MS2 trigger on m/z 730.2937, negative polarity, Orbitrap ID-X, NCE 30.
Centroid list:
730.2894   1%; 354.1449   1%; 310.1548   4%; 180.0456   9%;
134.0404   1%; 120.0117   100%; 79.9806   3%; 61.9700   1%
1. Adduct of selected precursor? [M-H]-
2. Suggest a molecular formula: C35H46FN5O9S
3. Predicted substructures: amide; lactam; sulfonamide; carbamate; benzene ring; pyrrolidine; aryl fluoride
4. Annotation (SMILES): CC(C)(C)OC(=O)NC1CCCCCC=CC2CC2(C(=O)NS(=O)(=O)C2CC2)NC(=O)C2CC(OC(=O)N3Cc4cccc(F)c4C3)CN2C1=O
5. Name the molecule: Danoprevir
